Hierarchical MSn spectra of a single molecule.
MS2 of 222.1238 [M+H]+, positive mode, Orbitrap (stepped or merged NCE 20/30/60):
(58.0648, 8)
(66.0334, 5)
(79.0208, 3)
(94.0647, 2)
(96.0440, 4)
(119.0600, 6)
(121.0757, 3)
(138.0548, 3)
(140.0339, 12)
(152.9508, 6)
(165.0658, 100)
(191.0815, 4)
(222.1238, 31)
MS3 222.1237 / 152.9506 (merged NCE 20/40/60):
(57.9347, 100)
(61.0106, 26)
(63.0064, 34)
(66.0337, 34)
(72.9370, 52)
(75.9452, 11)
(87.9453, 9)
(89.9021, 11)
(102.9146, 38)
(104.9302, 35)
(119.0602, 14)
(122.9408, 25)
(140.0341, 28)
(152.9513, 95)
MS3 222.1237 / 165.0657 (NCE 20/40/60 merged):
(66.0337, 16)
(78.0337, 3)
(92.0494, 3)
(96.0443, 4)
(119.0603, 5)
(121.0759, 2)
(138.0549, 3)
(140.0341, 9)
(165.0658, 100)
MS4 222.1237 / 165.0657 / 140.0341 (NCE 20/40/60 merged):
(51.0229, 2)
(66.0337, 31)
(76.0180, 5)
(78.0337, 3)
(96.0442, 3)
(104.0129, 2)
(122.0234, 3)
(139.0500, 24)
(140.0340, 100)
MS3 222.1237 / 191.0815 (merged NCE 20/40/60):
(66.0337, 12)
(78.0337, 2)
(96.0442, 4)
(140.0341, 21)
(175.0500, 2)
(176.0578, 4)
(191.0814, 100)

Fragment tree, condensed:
C11H16N3O2+, minus C3H7N gives C8H9N2O2+
C11H16N3O2+, minus CH5N gives C10H11N2O2+
Which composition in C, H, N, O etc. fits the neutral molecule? C11H15N3O2
Structure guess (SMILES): CN1CCN(c2cc(C(=O)O)ccn2)CC1
